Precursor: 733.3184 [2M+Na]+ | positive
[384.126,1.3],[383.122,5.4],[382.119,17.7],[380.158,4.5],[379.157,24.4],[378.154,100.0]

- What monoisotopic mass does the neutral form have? 355.1644
- Proposed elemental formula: C18H21N5O3
- Parent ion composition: C36H42N10NaO6+
- Fragment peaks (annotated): 378.154 C18H21N5NaO3+
- Which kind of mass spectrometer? Bruker timsTOF Pro 2
- Energy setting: 40 eV
- Collision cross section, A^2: 259.8
